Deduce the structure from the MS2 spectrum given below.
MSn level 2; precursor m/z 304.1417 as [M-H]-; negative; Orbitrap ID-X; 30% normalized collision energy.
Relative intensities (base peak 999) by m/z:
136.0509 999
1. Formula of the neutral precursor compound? C14H19N5O3
2. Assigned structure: CCC(=O)N1CCC(NC(=O)Nc2ccc(C(N)=O)nc2)C1
